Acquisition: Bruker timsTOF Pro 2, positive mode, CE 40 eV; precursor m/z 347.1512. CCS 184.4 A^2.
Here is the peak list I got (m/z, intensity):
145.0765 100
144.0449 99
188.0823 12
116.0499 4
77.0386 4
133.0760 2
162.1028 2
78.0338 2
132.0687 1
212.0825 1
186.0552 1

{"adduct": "[M+H]+", "neutral_mass": "346.1430", "precursor_ion": "C20H19N4O2+", "fragments": "188.0823 C10H10N3O+; 145.0765 C9H9N2+; 144.0449 C9H6NO+", "diagnostic_ions": "77.0386 = phenyl", "formula": "C20H18N4O2", "rdbe": "14", "groups": "amide, benzene ring, pyridine, imidazole", "smiles": "Cc1onc(-c2ccccc2)c1C(=O)NCCc1cn2ccccc2n1"}
